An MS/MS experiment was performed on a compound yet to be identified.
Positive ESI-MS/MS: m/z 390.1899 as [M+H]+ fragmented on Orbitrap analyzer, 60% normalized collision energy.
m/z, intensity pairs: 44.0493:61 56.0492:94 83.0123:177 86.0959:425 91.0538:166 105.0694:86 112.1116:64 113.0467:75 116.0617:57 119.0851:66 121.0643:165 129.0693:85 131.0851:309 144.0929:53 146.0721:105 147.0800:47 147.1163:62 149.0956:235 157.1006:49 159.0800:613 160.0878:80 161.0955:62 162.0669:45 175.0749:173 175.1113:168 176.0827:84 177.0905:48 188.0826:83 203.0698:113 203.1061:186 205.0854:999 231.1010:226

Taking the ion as [M+H]+, the neutral mass is 390.1899 - 1.0073 = 389.1826 Da.
Considering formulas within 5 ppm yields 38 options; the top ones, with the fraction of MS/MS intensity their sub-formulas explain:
C15H28N5O5P -0.5 ppm, 94%
C14H24FN7O5 +0.8 ppm, 94%
C21H27NO6 -3.1 ppm, 100%
C19H26F3NO4 +3.2 ppm, 94%
C17H23N7O4 +3.8 ppm, 100%
No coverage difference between C21H27NO6 and C17H23N7O4 was observed; formula = C21H27NO6 (-3.1 ppm, RDBE 9).
Main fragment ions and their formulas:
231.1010 C14H15O3+, loss of C7H13NO3
205.0854 C12H13O3+, loss of C9H15NO3
203.1061 C13H15O2+, loss of C8H13NO4
175.0749 C11H11O2+, loss of C10H17NO4
159.0800 C11H11O+, loss of C10H17NO5
131.0851 C10H11+, loss of C11H17NO6
86.0959 C5H12N+, loss of C16H16O6; leucine/isoleucine immonium
Likely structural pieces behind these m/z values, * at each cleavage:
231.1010 *C(C)Oc1ccc2c(C)c(C)c(=O)oc2c1C
205.0854 *Oc1ccc2c(C)c(C)c(=O)oc2c1C
86.0959 *NC(*)CC(C)C
Record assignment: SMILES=Cc1c(C)c2ccc(OC(C)C(=O)NC(CC(C)C)C(=O)O)c(C)c2oc1=O; formula=C21H27NO6
